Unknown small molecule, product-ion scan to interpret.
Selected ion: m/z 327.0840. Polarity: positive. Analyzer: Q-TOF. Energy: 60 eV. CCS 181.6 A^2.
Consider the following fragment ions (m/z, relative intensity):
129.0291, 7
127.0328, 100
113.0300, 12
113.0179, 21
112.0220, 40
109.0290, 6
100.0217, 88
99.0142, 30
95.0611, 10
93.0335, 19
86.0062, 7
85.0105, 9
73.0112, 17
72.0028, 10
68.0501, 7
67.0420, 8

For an [M+H]+ ion, the uncharged species has mass 327.0840 - 1.0073 = 326.0767 Da.
My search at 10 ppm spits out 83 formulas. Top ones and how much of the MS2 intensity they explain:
C11H19FN2O4S2 -0.9 ppm, 100%
C9H13F3N6O2S -1.7 ppm, 100%
C14H18N2O3S2 +2.6 ppm, 100%
C10H17F2N4O2PS -3.3 ppm, 100%
C11H17ClF2N4OS -3.8 ppm, 100%
Rather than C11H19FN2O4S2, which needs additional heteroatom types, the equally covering C14H18N2O3S2 is selected (+2.6 ppm, RDBE 7).
Explained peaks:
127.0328 C5H7N2S+, loss of C9H12O3S
113.0179 C4H5N2S+, loss of C10H14O3S
112.0220 C5H6NS+, loss of C9H13NO3S
100.0217 C4H6NS+, loss of C10H13NO3S
99.0142 C4H5NS+, loss of C10H14NO3S
Parts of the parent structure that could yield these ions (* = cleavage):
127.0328 *NCc1scnc1C
113.0179 *NCc1scnc1*
112.0220 *Cc1scnc1C
100.0217 *c1scnc1C
Name: N-[(4-methyl-1,3-thiazol-5-yl)methyl]-4-(propan-2-yloxy)benzene-1-sulfonamide; Formula: C14H18N2O3S2; SMILES: Cc1ncsc1CNS(=O)(=O)c1ccc(OC(C)C)cc1
